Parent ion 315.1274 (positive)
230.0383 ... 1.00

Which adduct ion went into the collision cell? [M+H]+
State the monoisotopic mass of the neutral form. 314.1201
Possible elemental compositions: C16H18N4OS (0.0 ppm), C12H23FO6S (+0.6 ppm), C14H20FN2O3P (+1.8 ppm), C13H19FN4O2S (-3.7 ppm); 23 CHNOPSFCl formulas within 5 ppm
Anyone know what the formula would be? C16H18N4OS
Identify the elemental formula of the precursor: C16H19N4OS+
Annotate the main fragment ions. 230.0383 C11H8N3OS+
Loss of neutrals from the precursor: C5H11N (piperidine) to 230.0383
Calculate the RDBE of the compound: 10
Notes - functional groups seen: amide, thioether, pyridine, piperidine
2D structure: O=C(CSc1ccc(-c2ccccn2)nn1)N1CCCCC1
Instrument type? Orbitrap ID-X
Which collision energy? NCE 15%
